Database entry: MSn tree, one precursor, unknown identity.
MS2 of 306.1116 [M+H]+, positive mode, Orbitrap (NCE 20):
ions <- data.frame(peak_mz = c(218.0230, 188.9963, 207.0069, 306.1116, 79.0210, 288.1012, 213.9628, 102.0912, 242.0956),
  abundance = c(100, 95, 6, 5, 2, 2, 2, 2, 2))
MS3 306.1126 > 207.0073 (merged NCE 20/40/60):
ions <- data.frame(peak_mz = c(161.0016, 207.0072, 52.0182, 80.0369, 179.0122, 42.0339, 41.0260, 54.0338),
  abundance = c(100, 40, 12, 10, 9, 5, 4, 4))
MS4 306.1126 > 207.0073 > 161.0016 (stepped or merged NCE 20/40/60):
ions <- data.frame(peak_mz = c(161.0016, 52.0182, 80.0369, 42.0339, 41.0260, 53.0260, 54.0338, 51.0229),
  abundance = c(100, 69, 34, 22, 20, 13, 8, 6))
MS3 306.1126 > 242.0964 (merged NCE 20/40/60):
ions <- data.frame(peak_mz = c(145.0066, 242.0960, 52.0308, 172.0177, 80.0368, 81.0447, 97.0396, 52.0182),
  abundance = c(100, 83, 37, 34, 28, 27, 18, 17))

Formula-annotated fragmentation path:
C11H20N3O5S+ -(CH4O3)-> C10H16N3O2S+
formula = C11H19N3O5S
smiles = CC(C)C(C)(O)CNS(=O)(=O)c1cnn(CC(=O)O)c1
